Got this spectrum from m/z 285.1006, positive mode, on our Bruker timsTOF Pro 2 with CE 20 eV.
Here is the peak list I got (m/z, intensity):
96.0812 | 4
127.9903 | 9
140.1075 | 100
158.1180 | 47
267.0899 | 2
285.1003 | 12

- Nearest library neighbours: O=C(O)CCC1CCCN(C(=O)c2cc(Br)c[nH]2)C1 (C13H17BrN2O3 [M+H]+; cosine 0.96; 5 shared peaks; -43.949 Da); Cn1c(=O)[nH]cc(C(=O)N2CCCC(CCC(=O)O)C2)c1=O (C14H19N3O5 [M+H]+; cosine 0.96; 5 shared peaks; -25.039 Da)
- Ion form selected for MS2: [M+H]+
- From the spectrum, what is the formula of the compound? C13H17ClN2O3
- What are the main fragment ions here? 158.1180 C8H16NO2+, 140.1075 C8H14NO+, 127.9903 C5H3ClNO+, 96.0812 C6H10N+
- Calculate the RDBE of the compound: 6
- Deduced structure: O=C(O)CCC1CCCN(C(=O)c2cc(Cl)c[nH]2)C1
- Library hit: 3-[1-(4-chloro-1H-pyrrole-2-carbonyl)piperidin-3-yl]propanoic acid
